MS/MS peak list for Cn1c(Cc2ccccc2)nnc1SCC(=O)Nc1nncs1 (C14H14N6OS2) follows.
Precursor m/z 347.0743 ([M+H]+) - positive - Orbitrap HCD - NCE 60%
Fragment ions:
strong (>30%): 91.054 145.076
medium (5-30%): 115.054 117.070 218.075 246.070
weak (<5%): 118.065 132.081
